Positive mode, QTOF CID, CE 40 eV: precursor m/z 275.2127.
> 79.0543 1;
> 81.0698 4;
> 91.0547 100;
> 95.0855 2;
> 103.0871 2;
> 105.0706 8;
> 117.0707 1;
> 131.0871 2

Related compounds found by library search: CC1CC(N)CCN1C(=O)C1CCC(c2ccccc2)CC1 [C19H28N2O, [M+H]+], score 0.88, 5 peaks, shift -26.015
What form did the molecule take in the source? [M+H]+
What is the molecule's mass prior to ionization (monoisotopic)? 274.2045
Elemental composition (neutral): C17H26N2O
Translate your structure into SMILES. CN(C)CC(=O)NC1CCCCC1Cc1ccccc1
